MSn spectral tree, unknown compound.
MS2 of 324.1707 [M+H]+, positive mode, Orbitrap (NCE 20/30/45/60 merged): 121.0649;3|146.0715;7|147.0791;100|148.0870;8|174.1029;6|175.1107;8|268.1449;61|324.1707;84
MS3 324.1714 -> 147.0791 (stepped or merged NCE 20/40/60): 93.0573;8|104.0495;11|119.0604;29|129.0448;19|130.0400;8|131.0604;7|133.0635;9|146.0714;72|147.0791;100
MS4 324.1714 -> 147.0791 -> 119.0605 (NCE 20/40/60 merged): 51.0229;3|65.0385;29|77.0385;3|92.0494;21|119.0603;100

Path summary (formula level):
C19H22N3O2+ -(C11H13O2)-> C8H9N3+ -(CH2N)-> C7H7N2+
Formula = C19H21N3O2
Smiles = c1ccc2c(c1)n(C)c(=NC(=O)CC)n2CCOc1ccccc1
